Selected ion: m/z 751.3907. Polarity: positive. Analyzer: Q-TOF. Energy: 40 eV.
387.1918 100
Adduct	[2M+Na]+
Neutral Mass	364.2012
Formula	C20H24N6O
Rdbe	12
